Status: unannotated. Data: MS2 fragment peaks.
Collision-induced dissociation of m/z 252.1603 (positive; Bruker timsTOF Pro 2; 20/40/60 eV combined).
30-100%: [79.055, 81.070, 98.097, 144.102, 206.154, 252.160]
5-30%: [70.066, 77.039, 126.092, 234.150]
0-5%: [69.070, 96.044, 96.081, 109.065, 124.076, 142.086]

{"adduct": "[M+H]+", "formula": "C14H21NO3", "smiles": "CC1(C(=O)O)CCCN(C(=O)C2CC=CCC2)C1"}
